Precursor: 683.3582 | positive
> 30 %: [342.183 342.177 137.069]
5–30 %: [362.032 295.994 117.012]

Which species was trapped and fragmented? [2M+H]+. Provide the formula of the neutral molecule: C19H23N3O3. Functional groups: carboxylic acid; amide; benzene ring; pyrazole. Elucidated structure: Cn1cc(CCC(=O)N2CC(CCC(=O)O)Cc3ccccc32)cn1. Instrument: Bruker timsTOF Pro 2. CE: 40 eV.
